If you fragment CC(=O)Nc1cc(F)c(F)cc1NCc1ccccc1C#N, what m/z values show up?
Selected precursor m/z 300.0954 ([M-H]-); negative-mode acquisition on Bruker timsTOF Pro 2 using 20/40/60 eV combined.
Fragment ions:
102.035	0.262 C7H4N-
116.051	0.792
142.035	0.423 C6H4F2N2-
153.027	0.804 C7H3F2N2-
169.022	0.421 C7H3F2N2O-
184.046	0.224 C8H6F2N2O-
258.085	1.000 C14H10F2N3-
300.095	0.417 C16H12F2N3O-
Ion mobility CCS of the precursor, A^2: 166.1
